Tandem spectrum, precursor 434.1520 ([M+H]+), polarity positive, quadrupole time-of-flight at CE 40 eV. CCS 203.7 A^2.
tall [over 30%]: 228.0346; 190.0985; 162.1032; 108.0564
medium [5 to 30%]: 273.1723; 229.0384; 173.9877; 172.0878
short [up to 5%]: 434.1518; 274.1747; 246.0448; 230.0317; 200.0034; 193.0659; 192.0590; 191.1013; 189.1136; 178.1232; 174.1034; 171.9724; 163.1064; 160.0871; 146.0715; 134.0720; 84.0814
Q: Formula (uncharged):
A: C21H25Cl2N5O
Q: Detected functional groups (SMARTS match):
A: amide; aniline nitrogen; benzene ring; piperidine; aryl chloride
Q: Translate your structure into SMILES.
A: O=C(NC1CCCN(c2ccc(Cl)cc2Cl)C1)C1CCN(c2cnccn2)CC1
Q: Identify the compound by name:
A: N-[1-(2,4-dichlorophenyl)piperidin-3-yl]-1-(pyrazin-2-yl)piperidine-4-carboxamide
